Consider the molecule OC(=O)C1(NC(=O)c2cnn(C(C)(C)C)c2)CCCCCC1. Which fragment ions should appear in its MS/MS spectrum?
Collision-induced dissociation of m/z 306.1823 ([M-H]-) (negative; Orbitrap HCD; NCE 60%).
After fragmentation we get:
peak 41.9981 I=0.116
peak 67.0296 I=1.000
peak 96.0814 I=0.074
peak 123.0921 I=0.142
